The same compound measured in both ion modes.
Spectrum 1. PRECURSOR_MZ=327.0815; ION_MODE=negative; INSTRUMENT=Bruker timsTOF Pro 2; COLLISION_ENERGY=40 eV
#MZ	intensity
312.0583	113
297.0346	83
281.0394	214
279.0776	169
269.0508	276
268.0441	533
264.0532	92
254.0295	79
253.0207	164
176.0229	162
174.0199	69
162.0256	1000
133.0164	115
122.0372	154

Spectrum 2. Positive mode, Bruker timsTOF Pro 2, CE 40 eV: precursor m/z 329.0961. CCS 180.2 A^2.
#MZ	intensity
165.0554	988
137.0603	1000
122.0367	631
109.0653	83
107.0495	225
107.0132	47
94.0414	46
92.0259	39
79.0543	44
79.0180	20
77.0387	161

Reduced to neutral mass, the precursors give 328.0888 from 327.0815 as [M-H]-, 328.0888 from 329.0961 as [M+H]+.
1. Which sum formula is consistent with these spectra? C17H16N2O3S
2. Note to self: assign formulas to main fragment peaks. from the [M+H]+ precursor, 165.0554 C9H9O3+; 137.0603 C8H9O2+; 122.0367 C7H6O2+; 107.0495 C7H7O+; 77.0387 C6H5+
3. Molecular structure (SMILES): c1(C(=O)Nc2nc3ccc(C)cc3s2)cc(OC)cc(OC)c1
4. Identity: 3,5-dimethoxy-N-(6-methyl-1,3-benzothiazol-2-yl)benzamide
